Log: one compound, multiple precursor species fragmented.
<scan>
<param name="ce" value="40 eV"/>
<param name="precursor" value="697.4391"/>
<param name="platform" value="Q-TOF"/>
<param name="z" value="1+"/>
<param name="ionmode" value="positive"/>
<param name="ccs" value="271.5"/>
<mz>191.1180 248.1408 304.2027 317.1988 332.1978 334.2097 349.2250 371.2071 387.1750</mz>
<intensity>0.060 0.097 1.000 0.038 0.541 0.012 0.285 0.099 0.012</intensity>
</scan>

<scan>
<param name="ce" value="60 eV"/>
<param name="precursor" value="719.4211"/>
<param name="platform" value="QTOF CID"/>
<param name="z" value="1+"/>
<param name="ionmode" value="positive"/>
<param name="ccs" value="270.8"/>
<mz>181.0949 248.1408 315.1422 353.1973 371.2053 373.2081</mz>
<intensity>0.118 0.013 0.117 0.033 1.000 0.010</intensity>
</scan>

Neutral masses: 348.2159 from 697.4391 as [2M+H]+; 348.2159 from 719.4211 as [2M+Na]+.
FORMULA: C18H28N4O3
FRAGMENTS: from the [2M+H]+ precursor, 349.2250 C18H29N4O3+; 332.1978 C18H26N3O3+; 304.2027 C17H26N3O2+; 248.1408 C13H18N3O2+; 191.1180 C11H15N2O+
SMILES: COCC1(C(N)=O)CCCN1C(=O)c1cc(C2CC2)n(C(C)(C)C)n1
NAME: 1-(1-tert-butyl-5-cyclopropyl-1H-pyrazole-3-carbonyl)-2-(methoxymethyl)pyrrolidine-2-carboxamide
